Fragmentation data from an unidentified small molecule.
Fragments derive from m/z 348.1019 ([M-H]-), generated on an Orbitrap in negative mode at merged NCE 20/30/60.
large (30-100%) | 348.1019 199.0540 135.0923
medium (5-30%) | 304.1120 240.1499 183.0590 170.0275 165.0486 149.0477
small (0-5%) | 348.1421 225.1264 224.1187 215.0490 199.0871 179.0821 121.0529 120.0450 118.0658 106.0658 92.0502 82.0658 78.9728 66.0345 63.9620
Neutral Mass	349.1096
Precursor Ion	C16H18N3O4S-
Fragments	304.1120 C15H18N3O2S-, 199.0540 C8H11N2O2S-, 183.0590 C8H11N2OS-, 170.0275 C7H8NO2S-, 135.0923 C8H11N2-
Neutral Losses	CO2 (carbon dioxide) to 304.1120
Formula	C16H19N3O4S
Rdbe	9
Groups	carboxylic acid, aniline nitrogen, sulfonamide, benzene ring, pyrazole
Smiles	CN(c1ccc(C(=O)O)cc1)S(=O)(=O)c1c2c(nn1C)CCCC2
